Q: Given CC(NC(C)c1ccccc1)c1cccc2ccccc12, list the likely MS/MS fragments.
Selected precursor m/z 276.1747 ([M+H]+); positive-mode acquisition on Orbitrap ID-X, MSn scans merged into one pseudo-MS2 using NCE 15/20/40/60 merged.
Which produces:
<mass>77.0385 98.0150 102.0463 105.0697 115.0541 122.0963 126.0463 127.0541 128.0619 129.0698 152.0619 153.0698 154.0776 155.0854</mass>
<i>4 3 3 6 16 3 4 7 22 11 39 54 12 100</i>
<ion>"C6H5+" "" "C8H6+" "C8H9+" "C9H7+" "C8H12N+" "C10H6+" "C10H7+" "C10H8+" "C10H9+" "C12H8+" "C12H9+" "C12H10+" "C12H11+"</ion>
